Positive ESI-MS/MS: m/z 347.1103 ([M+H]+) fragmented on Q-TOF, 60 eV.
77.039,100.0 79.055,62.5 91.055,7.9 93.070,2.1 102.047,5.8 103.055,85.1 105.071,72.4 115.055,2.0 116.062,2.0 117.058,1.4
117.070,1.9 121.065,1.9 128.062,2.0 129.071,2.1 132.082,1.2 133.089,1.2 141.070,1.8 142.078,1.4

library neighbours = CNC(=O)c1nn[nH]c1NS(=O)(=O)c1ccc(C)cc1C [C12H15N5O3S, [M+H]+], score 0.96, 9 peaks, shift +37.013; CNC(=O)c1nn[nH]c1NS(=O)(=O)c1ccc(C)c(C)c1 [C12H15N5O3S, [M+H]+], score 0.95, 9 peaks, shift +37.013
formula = C14H22N2O4S2
smiles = CC(NS(=O)(=O)CC1CC1)c1cccc(S(=O)(=O)N(C)C)c1
